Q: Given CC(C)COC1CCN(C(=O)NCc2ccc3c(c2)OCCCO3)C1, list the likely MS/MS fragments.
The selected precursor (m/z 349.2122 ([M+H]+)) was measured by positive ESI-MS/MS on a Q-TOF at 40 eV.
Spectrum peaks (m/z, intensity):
# dominant, 30-100%
135.045, 163.076
# intermediate, 5-30%
114.056, 135.082, 144.137, 170.118
# minor, 0-5%
70.067, 117.071
Collision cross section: 264.4
